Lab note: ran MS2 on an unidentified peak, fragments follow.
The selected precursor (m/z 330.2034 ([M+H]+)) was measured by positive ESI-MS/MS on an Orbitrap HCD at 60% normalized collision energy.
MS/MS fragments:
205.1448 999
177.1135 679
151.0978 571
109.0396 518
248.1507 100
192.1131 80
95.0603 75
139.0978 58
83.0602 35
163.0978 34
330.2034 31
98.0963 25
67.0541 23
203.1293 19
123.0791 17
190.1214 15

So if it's [M+H]+, the molecule itself is 330.2034 - 1.0073 = 329.1961 Da.
9 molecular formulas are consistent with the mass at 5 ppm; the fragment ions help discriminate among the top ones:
C16H31N3S2 +0.6 ppm, 8%
C16H23N7O -0.9 ppm, 100%
C11H23F4N7 +3.1 ppm, 4%
C15H27N3O5 +3.2 ppm, 21%
C13H24FN7O2 -4.3 ppm, 96%
Since C16H23N7O explains more fragment intensity than any rival, it was chosen (-0.9 ppm, RDBE 9).
Candidate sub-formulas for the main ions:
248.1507 C12H18N5O+, loss of C4H6N2
205.1448 C11H17N4+, loss of C5H7N3O
192.1131 C10H14N3O+, loss of C6H10N4
177.1135 C9H13N4+, loss of C7H11N3O
151.0978 C7H11N4+, loss of C9H13N3O
109.0396 C5H5N2O+, loss of C11H19N5
95.0603 C5H7N2+, loss of C11H17N5O
Product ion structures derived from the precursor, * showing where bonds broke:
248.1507 *C(=O)NC1CCCN(c2cc(N(C)C)ncn2)C1
205.1448 *C1CCCN(c2cc(N(C)C)ncn2)C1
192.1131 *CCCC(C*)NC(=O)c1ccnn1C
109.0396 *C(=O)c1ccnn1C
Record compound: N-{1-[6-(DIMETHYLAMINO)PYRIMIDIN-4-YL]PIPERIDIN-3-YL}-1-METHYL-1H-PYRAZOLE-5-CARBOXAMIDE [C16H23N7O] CN(C)c1cc(N2CCCC(NC(=O)c3ccnn3C)C2)ncn1
